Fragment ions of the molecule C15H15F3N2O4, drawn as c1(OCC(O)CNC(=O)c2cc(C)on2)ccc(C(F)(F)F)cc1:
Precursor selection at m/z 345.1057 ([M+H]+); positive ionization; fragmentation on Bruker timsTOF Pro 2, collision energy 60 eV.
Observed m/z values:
# +++ (30-100%)
110.024 [C5H4NO2+]	133.045	145.027 [C7H4F3+]
# ++ (5-30%)
109.045 [C7H6F+]	127.036	153.052
# + (0-5%)
95.029	104.062 [C8H8+]	131.049 [C9H7O+]	132.057 [C9H8O+]	151.035 [C9H5F2+]	183.042 [C10H6F3+]
